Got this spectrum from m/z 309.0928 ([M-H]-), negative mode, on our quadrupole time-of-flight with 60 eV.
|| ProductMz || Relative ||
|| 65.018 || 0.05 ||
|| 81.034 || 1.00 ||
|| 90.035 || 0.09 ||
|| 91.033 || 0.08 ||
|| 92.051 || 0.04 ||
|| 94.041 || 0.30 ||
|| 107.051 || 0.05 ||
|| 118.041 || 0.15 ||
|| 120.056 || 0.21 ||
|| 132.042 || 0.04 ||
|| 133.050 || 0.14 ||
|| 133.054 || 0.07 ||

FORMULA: C14H16ClFN4O
SMILES: COC1CC(c2ncn[nH]2)N(Cc2ccc(F)c(Cl)c2)C1
NAME: 5-[(2S,4R)-1-[(3-chloro-4-fluorophenyl)methyl]-4-methoxypyrrolidin-2-yl]-1H-1,2,4-triazole
